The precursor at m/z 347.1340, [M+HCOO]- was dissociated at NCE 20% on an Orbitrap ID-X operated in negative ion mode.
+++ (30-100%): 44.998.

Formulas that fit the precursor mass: C15H21ClF2N2 (-1.1 ppm), C13H17F3N4O (+1.2 ppm), C15H23FO3S (+2.0 ppm), C13H25F3S2 (+2.7 ppm), C9H19N8O2P (-3.5 ppm); 18 CHNOPSFCl formulas within 5 ppm
Q: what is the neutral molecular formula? C13H17F3N4O
Q: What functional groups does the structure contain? amide, piperidine, trifluoromethyl
Annotated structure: n1cn2c(n1)CCC(C(=O)N1CCC(C(F)(F)F)CC1)C2
